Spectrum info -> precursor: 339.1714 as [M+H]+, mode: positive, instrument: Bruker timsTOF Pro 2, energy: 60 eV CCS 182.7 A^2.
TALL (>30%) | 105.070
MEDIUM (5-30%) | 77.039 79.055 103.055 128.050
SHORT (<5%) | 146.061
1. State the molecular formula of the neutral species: C20H22N2O3
2. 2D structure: Cc1ccc(CN(CCO)C(=O)CC2C(=O)Nc3ccccc32)cc1
